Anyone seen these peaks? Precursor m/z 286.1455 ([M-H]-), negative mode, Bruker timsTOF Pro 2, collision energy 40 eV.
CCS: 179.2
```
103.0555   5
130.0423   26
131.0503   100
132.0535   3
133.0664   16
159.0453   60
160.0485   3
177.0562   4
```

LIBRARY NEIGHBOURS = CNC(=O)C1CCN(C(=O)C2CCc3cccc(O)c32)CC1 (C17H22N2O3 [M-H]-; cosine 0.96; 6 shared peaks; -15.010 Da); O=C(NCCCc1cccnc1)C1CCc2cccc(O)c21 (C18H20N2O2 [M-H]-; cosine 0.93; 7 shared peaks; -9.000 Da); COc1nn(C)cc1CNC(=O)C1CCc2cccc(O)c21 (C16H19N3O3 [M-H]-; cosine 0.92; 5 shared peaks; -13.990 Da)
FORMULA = C17H21NO3
FRAGMENTS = 159.0453 C10H7O2-, 133.0664 C9H9O-, 131.0503 C9H7O-, 130.0423 C9H6O-, 103.0555 C8H7-
GROUPS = amide, phenol, alcohol, benzene ring, piperidine
SMILES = c12cccc(O)c1C(C(=O)N1CCCC3CC31CO)CC2
